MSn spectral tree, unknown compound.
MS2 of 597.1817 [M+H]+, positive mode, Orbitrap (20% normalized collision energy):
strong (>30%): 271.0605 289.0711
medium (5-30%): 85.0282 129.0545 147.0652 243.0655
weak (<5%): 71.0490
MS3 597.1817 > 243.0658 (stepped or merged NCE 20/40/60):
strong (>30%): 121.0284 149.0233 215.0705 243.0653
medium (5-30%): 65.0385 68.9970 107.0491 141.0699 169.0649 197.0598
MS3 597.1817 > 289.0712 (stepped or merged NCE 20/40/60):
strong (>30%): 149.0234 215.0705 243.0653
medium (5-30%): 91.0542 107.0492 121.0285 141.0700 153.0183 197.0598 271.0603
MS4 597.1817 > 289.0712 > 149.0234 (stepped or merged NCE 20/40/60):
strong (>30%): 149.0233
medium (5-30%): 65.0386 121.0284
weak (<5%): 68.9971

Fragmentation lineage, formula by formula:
C27H33O15+ -(C13H22O11)-> C14H11O4+
C27H33O15+ -(C12H20O9)-> C15H13O6+ -(C7H8O3)-> C8H5O3+
FORMULA	C27H32O15
CLASS	Flavonoids / Flavonoid glycosides
SMILES	CC1OC(OCC2OC(Oc3cc(O)cc4c3C(=O)C(O)(Cc3ccc(O)cc3)O4)C(O)C(O)C2O)C(O)C(O)C1O
